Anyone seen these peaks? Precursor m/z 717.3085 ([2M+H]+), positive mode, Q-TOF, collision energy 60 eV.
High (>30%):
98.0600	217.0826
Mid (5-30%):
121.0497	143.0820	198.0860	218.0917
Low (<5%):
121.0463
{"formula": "C20H20F2N2O2", "smiles": "N(C(=O)C1CCC(=O)N1C)C(Cc1cccc(F)c1)c1cccc(F)c1"}
